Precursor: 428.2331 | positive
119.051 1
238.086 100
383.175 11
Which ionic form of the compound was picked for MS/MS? [M+H]+. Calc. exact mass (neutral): 427.2260. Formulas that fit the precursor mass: C27H29N3O2 (-0.4 ppm), C20H39Cl2NO4 (+0.5 ppm), C17H35F2N5OS2 (+1.7 ppm), C12H27F6N9O (+3.6 ppm), C15H33N5O9 (-4.7 ppm); 45 CHNOPSFCl formulas within 5 ppm. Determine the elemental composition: C27H29N3O2. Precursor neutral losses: C2H7N (dimethylamine or ethylamine) to 383.175. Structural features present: amide; tertiary amine; benzene ring. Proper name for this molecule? Mozavaptan. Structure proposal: N(C(=O)c1ccccc1C)c1ccc(C(=O)N2CCCC(N(C)C)c3ccccc32)cc1. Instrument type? Orbitrap ID-X. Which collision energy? 20% (normalized).
